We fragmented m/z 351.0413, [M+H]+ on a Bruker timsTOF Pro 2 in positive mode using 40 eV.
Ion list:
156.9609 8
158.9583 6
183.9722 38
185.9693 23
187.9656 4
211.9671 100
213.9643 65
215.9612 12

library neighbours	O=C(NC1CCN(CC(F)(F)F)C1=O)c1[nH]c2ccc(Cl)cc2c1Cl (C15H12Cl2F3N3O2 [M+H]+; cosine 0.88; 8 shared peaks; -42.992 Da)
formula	C15H12Cl2N4O2
fragments	211.9671 C9H4Cl2NO+; 183.9722 C8H4Cl2N+
rdbe	11
groups	amide; benzene ring; indole; aryl chloride
smiles	O=C(NCc1nc(C2CC2)no1)c1[nH]c2ccc(Cl)cc2c1Cl
